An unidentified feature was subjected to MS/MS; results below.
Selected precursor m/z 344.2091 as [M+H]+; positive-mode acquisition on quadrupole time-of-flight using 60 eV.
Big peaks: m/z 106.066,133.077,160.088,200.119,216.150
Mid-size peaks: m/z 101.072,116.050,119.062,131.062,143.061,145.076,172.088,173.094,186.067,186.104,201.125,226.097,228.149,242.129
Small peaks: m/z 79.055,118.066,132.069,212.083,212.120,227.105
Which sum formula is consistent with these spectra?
C18H25N5O2
Which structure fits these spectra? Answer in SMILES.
C(N)(=O)CN(C)CC(=O)Nc1cc(C(C)(C)C)nn1-c1ccccc1
Known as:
2-({[(3-tert-butyl-1-phenyl-1H-pyrazol-5-yl)carbamoyl]methyl}(methyl)amino)acetamide
